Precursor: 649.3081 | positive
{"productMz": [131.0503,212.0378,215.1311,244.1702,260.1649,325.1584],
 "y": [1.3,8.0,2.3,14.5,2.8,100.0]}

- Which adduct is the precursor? [2M+H]+
- Proposed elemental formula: C16H24N2O3S
- Interpreted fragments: 244.1702 C16H22NO+, 212.0378 C9H10NO3S+
- What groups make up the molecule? amide; sulfonamide; benzene ring; piperidine
- Deduced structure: C1CCCC(CC)N1C(=O)c1cc(S(N)(=O)=O)c(C)cc1C
- Instrument: Bruker timsTOF Pro 2
- Which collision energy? 20/40/60 eV combined
- CCS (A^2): 239.7
